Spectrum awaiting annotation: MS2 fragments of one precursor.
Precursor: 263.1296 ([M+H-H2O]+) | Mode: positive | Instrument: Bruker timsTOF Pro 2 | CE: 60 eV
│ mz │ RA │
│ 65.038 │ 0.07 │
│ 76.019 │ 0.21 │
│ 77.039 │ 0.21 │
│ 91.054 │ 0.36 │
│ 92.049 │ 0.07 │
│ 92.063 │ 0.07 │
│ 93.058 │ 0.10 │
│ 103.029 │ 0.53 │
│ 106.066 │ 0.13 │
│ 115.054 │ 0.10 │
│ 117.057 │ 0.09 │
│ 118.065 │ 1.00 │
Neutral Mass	280.1324
Precursor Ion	C16H15N4+
Fragments	118.065 C8H8N+, 115.054 C9H7+, 106.066 C7H8N+, 103.029 C6H3N2+, 93.058 C6H7N+, 91.054 C7H7+, 77.039 C6H5+, 76.019 C5H2N+
Diagnostic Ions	77.039 = phenyl
Formula	C16H16N4O
Rdbe	11
Groups	amide; aniline nitrogen; nitrile; benzene ring; pyridine
Smiles	CC(CNc1ccccc1)NC(=O)c1ccc(C#N)cn1
Name	5-cyano-N-[1-(phenylamino)propan-2-yl]pyridine-2-carboxamide
